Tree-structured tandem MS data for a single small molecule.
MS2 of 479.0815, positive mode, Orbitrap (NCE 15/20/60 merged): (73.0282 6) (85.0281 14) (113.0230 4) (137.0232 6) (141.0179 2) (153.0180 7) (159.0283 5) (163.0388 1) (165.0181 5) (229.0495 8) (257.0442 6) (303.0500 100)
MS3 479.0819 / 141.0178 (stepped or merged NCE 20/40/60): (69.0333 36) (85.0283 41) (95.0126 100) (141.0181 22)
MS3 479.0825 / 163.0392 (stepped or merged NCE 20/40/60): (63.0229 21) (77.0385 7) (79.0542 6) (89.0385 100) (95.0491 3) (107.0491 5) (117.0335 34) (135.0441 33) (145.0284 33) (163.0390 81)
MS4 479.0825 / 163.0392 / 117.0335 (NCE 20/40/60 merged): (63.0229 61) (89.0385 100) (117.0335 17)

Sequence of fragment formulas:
C21H19O13+, minus C15H14O9 gives C6H5O4+
C21H19O13+, minus C12H12O10 gives C9H7O3+, minus CH2O2 gives C8H5O+
Question: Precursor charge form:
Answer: [M+H]+
Question: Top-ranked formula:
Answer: C21H18O13
Question: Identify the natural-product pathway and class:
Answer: Shikimates and Phenylpropanoids > Flavonoids
Question: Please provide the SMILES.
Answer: O=C(O)C1OC(Oc2c(-c3ccc(O)c(O)c3)oc3cc(O)cc(O)c3c2=O)C(O)C(O)C1O
Question: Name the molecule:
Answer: quercetin 3-O-glucuronide
